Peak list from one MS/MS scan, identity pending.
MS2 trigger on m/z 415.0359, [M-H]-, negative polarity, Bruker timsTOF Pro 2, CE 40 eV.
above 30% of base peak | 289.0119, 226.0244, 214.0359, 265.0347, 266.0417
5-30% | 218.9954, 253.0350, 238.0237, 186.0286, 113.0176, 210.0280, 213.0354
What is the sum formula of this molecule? C15H12ClF3N6OS
Groups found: pyridine, thiazole, trifluoromethyl, aryl chloride
Which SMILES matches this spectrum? Nc1nc(CCNc2cnn(-c3ccc(C(F)(F)F)cn3)c(=O)c2Cl)cs1
